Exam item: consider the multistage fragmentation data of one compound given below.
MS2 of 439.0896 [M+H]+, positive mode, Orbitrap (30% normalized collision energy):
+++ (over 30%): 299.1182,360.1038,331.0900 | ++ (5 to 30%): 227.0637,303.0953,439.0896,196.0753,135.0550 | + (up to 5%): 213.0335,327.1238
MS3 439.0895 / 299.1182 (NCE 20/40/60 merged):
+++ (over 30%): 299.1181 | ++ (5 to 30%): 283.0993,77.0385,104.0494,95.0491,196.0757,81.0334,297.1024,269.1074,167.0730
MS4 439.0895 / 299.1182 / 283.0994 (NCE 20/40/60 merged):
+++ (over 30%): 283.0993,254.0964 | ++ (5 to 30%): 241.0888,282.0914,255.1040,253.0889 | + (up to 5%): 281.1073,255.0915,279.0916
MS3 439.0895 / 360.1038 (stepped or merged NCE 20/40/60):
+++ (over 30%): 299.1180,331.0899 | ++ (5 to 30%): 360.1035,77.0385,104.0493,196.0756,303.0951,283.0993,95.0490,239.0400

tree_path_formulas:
C21H19N4O3S2+, minus CH3O2S gives C20H16N4OS+
1. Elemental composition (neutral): C21H18N4O3S2
2. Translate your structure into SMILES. CS(=O)(=O)N1N=C(c2ccco2)CC1c1cn(-c2ccccc2)nc1-c1cccs1
